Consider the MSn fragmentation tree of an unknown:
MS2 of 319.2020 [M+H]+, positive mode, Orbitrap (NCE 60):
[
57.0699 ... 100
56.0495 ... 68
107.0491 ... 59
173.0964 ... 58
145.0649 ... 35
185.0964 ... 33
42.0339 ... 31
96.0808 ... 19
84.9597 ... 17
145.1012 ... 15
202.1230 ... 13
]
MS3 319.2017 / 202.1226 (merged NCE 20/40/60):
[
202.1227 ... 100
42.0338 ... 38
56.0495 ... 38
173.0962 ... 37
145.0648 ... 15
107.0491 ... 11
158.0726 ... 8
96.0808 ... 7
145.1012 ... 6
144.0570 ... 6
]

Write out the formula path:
C18H27N2O3+, minus C5H11NO2 gives C13H16NO+
1. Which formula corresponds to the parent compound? C18H26N2O3
2. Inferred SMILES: CC(C)(C)OC(=O)N1CCC2(CC1)CC(N)c1ccccc1O2
